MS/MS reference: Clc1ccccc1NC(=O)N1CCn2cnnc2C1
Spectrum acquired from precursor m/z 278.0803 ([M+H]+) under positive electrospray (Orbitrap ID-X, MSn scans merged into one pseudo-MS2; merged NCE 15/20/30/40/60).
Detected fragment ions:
278.081, 100
56.049, 24
125.082, 19
70.040, 16
123.066, 14
169.072, 9
100.050, 9
82.040, 8
151.061, 7
126.010, 5
96.055, 4
44.049, 4
